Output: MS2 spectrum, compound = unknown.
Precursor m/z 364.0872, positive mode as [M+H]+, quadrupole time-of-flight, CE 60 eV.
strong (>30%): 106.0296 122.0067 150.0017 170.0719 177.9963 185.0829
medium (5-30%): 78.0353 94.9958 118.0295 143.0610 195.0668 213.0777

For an [M+H]+ ion, the uncharged species has mass 364.0872 - 1.0073 = 363.0799 Da.
Formula: C18H13N5O2S, +2.6 ppm, RDBE 15 (one of 117 candidates at 10 ppm).
Key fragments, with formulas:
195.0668 C11H7N4+, loss of C7H7NO2S
185.0829 C10H9N4+, loss of C8H5NO2S
177.9963 C8H4NO2S+, loss of C10H10N4
170.0719 C10H8N3+, loss of C8H6N2O2S
150.0017 C7H4NOS+, loss of C11H10N4O
122.0067 C6H4NS+, loss of C12H10N4O2
118.0295 C7H4NO+, loss of C11H10N4OS
Fragment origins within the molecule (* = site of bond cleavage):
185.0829 *Nc1ccc(Nc2ncccn2)cc1
177.9963 *C(=O)c1csc(-c2ccoc2)n1
170.0719 *c1ccc(Nc2ncccn2)cc1
150.0017 *c1csc(-c2ccoc2)n1
The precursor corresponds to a C18H13N5O2S species with structure O=C(Nc1ccc(Nc2ncccn2)cc1)c1csc(-c2ccoc2)n1.
